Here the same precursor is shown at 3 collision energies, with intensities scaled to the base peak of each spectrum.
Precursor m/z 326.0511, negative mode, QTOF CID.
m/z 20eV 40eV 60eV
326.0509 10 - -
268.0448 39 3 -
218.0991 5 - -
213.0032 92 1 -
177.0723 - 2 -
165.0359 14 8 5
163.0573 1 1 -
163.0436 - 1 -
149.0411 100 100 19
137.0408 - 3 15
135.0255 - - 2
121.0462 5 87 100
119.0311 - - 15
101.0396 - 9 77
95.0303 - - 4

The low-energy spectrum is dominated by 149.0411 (C9H6FO-), the high-energy spectrum by 121.0462 (C8H6F-).
Which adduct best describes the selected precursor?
[M-H]-
Provide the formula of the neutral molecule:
C14H14FNO5S
Connectivity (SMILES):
C=CCN(CC(=O)O)S(=O)(=O)c1oc2ccc(F)cc2c1C
